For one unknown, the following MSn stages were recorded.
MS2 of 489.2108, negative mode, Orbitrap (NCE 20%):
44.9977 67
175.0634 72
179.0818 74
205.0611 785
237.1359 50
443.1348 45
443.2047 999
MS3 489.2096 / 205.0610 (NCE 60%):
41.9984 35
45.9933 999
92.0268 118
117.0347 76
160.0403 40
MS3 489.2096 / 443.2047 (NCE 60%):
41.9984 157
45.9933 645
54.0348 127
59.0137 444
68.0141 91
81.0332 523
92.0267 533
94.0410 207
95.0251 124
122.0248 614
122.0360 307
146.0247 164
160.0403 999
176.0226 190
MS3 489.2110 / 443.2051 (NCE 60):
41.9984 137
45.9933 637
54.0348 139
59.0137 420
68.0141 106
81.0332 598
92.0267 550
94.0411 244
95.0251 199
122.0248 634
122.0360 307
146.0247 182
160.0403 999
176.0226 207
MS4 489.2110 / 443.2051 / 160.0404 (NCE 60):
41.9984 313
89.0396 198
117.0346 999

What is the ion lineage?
C22H29N6O7-, minus C12H20N4O4 gives C10H9N2O3-
C22H29N6O7-, minus CH2O2 gives C21H27N6O5-, minus C12H21N5O3 gives C9H6NO2-
1. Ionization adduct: [M+HCOO]-
2. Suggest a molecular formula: C21H28N6O5
3. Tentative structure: CCC(NC(=O)Nc1cnn(CC(=O)N2CC(C)OC(C)C2)c1)c1cccc([N+](=O)[O-])c1
